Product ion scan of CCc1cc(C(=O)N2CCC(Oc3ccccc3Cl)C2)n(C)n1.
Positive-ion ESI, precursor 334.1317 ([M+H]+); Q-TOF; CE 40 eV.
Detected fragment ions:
strong (>30%): 166.098
medium (5-30%): 206.130 153.011 137.072 123.092 109.077
weak (<5%): 334.133 125.016
